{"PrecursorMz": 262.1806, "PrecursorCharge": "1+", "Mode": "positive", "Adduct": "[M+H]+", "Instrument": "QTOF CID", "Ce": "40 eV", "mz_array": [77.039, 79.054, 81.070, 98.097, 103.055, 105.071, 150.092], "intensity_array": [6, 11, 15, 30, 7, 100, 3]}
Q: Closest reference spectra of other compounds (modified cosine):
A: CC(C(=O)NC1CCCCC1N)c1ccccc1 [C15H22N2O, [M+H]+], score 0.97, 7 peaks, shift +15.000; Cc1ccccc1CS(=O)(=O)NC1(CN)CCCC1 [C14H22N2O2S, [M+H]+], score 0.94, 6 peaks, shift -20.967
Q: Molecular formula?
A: C16H23NO2
Q: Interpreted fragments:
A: 105.071 C8H9+; 98.097 C6H12N+; 81.070 C6H9+
Q: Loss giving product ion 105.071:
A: C8H15NO2
Q: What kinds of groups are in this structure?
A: amide; methoxy; benzene ring
Q: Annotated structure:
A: COC1CCCCC1NC(=O)C(C)c1ccccc1
